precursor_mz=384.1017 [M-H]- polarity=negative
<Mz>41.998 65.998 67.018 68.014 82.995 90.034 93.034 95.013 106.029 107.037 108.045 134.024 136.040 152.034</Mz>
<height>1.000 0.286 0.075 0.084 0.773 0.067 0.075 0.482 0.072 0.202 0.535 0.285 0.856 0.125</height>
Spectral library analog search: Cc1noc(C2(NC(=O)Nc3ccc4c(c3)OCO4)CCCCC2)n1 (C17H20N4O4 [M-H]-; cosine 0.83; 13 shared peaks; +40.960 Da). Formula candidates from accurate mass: C19H19N3O4S (-1.7 ppm), C12H21F5NO5P (+3.2 ppm), C18H17FN5O2P (-3.7 ppm); 71 CHNOPSFCl formulas within 5 ppm. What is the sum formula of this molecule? C19H19N3O4S. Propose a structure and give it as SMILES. O=C(NC1CC2CC1N(C(=O)Nc1ccc3c(c1)OCO3)C2)c1cccs1. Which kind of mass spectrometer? Orbitrap ID-X. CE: 60% (normalized).
